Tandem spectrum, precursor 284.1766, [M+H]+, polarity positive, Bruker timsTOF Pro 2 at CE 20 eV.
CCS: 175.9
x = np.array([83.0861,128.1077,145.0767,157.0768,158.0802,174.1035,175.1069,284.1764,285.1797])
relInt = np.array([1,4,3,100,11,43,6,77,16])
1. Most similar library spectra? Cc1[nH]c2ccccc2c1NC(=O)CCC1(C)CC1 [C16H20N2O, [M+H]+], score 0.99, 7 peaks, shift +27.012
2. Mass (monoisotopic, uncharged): 283.1685
3. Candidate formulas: C17H21N3O (+3.0 ppm), C7H19F2N9O (+4.5 ppm), C11H23F2N3O3 (-5.0 ppm), C9H25N5O3S (+5.3 ppm), C14H25N3OS (-8.9 ppm); 14 CHNOPSFCl formulas within 10 ppm
4. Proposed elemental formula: C17H21N3O
5. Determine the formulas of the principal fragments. 174.1035 C10H12N3+, 157.0768 C10H9N2+, 145.0767 C9H9N2+, 128.1077 C7H14NO+
6. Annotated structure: O=C(CC1CCCC1)NCc1ncc(-c2ccccc2)[nH]1
7. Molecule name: 2-cyclopentyl-N-[(5-phenyl-1H-imidazol-2-yl)methyl]acetamide
